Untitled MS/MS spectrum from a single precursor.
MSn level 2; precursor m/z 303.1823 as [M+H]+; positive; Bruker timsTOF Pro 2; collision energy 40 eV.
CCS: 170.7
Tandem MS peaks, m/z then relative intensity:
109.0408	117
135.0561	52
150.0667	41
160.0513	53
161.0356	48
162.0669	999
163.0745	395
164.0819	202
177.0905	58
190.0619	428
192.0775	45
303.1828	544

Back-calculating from [M+H]+, 303.1823 - 1.0073 yields a neutral mass of 302.1750 Da.
At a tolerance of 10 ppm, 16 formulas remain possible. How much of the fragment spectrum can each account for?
C16H22N4O2 +2.5 ppm, 76%
C11H23ClN8 +5.3 ppm, 24%
C9H19FN10O +7.6 ppm, 36%
Flag: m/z 161.0356 has no C9H19FN10O-derived formula; C16H22N4O2 gives C8H5N2O2+.
Final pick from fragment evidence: C16H22N4O2, at +2.5 ppm, RDBE 8.
Explained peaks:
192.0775 C9H10N3O2+, loss of C7H13N
190.0619 C9H8N3O2+, loss of C7H15N
164.0819 C8H10N3O+, loss of C8H13NO
162.0669 C8H8N3O+, loss of C8H15NO
161.0356 C8H5N2O2+, loss of C8H18N2
160.0513 C8H6N3O+, loss of C8H17NO
150.0667 C7H8N3O+, loss of C9H15NO
The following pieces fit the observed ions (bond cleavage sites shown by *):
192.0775 *C(=O)c1c(C)nc2ccc(OC)nn12
190.0619 *C(=O)c1c(C)nc2ccc(OC)nn12
164.0819 *c1c(C)nc2ccc(OC)nn12
162.0669 *c1c(C)nc2ccc(OC)nn12
Best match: COc1ccc2nc(C)c(C(=O)N3CCCC3C(C)C)n2n1 [C16H22N4O2]
